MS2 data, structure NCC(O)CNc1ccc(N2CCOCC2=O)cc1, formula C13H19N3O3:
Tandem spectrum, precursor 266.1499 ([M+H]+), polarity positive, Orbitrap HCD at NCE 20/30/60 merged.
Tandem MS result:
strong (>30%): 205.0970 266.1499
medium (5-30%): 56.0494 74.0598 106.0650 119.0729 120.0807 130.0650 147.0916 177.1024 193.0970 219.1129 231.1127 249.1233
weak (<5%): 132.0808 192.0893
